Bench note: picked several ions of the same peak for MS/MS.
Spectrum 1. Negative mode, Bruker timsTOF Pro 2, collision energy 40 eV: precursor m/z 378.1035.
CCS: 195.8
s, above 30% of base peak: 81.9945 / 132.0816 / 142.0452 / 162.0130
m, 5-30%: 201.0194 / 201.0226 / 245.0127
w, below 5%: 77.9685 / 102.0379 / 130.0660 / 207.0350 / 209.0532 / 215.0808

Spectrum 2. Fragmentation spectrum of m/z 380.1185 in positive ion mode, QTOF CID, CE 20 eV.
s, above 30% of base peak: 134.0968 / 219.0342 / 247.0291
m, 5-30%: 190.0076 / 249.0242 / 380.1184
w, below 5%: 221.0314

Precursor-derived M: 379.1108 from 378.1035 as [M-H]-; 379.1112 from 380.1185 as [M+H]+.
Candidate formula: C19H17N5O2S. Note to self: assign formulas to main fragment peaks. from the [M-H]- precursor, 245.0127 C10H5N4O2S-, 201.0226 C9H5N4S-, 162.0130 C7H4N3S-, 132.0816 C9H10N-, 81.9945 C3NO2-. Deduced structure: O=C(NCC(=O)N1CCCc2ccccc21)c1cnc(-c2ncccn2)s1.
